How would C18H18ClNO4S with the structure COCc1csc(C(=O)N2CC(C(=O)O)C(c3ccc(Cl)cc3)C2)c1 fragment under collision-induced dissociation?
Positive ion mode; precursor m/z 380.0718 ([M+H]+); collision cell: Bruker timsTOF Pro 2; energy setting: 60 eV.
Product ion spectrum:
(125.006 100) [C6H5OS+]  (97.011 46) [C5H5S+]  (155.017 34) [C7H7O2S+]  (94.995 5) [C5H3S+]  (122.989 4) [C6H3OS+]  (123.997 4)  (127.054 4) [C10H7+]  (173.021 3)  (96.003 3) [C5H4S+].
